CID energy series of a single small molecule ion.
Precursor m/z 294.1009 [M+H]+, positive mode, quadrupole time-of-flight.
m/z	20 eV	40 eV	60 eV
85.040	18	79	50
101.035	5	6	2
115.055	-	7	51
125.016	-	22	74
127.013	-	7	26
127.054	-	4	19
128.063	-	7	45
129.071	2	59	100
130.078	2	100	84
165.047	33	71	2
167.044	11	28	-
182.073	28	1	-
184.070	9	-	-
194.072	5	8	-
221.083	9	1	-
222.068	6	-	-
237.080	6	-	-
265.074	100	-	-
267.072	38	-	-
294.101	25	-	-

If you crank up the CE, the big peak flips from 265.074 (C13H14ClN2O2+) to 129.071 (C10H9+).
FRAGMENTS: 265.074 C13H14ClN2O2+, 182.073 C10H13ClN+, 165.047 C10H10Cl+, 130.078 C10H10+, 129.071 C10H9+, 128.063 C10H8+, 127.054 C10H7+, 125.016 C7H6Cl+
FORMULA: C14H16ClN3O2
SMILES: O=C1NCC(C(=O)N2CCCC2c2cccc(Cl)c2)N1
